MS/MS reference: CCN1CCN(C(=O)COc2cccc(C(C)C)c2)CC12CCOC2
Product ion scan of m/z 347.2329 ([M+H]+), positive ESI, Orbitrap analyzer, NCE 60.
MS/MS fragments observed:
55.0540 40 C4H7+
56.0493 18 C3H6N+
71.0727 33 C4H9N+
72.0805 13 C4H10N+
83.0488 100 C5H7O+
113.0833 15 C6H11NO+
128.1068 23 C7H14NO+
